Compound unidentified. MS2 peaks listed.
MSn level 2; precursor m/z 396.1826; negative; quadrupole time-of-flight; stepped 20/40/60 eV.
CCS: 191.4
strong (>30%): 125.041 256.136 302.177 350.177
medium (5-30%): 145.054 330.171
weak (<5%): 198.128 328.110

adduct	[M+HCOO]-
formula	C19H26FNO4
smiles	CCOC1CC(NC(=O)COc2cc(C)ccc2F)C12CCOCC2
name	N-[(1R,3R)-3-ethoxy-7-oxaspiro[3.5]nonan-1-yl]-2-(2-fluoro-5-methylphenoxy)acetamide
